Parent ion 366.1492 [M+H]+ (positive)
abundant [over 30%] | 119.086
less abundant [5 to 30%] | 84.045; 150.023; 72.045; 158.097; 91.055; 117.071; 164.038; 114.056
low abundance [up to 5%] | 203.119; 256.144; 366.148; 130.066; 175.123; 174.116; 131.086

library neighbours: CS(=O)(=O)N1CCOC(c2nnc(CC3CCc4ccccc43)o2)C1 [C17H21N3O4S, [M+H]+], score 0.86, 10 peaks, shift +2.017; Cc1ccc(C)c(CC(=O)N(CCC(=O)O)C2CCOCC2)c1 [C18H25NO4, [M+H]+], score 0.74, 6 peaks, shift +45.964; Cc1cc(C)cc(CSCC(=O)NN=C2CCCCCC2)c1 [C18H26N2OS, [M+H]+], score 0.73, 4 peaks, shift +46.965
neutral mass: 365.1409
formula: C17H23N3O4S
fragments: 203.119 C12H15N2O+; 164.038 C5H10NO3S+; 150.023 C4H8NO3S+; 119.086 C9H11+; 117.071 C9H9+; 91.055 C7H7+; 84.045 C4H6NO+; 72.045 C3H6NO+
diagnostic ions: 91.055 = benzyl/tropylium
name: 4-methanesulfonyl-2-{5-[2-(2-methylphenyl)propyl]-1,3,4-oxadiazol-2-yl}morpholine
smiles: Cc1ccccc1C(C)Cc1nnc(C2CN(S(C)(=O)=O)CCO2)o1
instrument: Bruker timsTOF Pro 2
collision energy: 40 eV
ccs: 177.7
